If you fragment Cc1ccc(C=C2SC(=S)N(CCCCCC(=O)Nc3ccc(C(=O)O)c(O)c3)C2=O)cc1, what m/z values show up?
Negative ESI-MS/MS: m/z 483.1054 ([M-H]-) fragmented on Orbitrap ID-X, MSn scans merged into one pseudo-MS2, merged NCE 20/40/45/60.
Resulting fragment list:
483.104 999
263.085 561
140.017 192
139.010 110
134.025 310
115.055 265
57.975 397
41.998 218
